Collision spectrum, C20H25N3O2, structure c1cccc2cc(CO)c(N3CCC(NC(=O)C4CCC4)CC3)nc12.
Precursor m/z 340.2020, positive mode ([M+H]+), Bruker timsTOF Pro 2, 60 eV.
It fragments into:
115.055: 39 | 140.050: 16 = C10H6N+ | 142.066: 100 = C10H8N+ | 158.084: 40 = C10H10N2+ | 182.086: 16 = C12H10N2+ | 195.093: 24 = C13H11N2+ | 223.124: 27 = C15H15N2+
Collision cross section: 181.5
